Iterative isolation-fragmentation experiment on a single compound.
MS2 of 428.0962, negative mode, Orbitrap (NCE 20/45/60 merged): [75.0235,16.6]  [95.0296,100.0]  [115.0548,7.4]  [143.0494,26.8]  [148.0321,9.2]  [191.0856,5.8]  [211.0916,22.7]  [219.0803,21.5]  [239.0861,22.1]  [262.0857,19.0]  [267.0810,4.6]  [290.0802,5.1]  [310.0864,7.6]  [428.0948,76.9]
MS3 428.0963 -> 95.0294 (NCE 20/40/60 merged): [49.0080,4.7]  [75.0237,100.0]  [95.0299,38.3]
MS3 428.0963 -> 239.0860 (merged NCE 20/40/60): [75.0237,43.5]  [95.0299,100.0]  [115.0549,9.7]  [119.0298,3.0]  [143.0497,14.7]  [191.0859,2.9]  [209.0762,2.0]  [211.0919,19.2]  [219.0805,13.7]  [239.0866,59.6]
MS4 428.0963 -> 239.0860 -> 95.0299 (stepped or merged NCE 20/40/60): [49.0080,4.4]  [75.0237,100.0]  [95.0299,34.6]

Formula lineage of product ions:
C22H19FNO5S- -(C16H15NO5S)-> C6H4F-
- So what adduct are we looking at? [M-H]-
- Give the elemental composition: C22H20FNO5S
- Elucidated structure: Cc1ccc(C(O)=C2C(=O)C(=O)N(C3CCS(=O)(=O)C3)C2c2ccccc2F)cc1
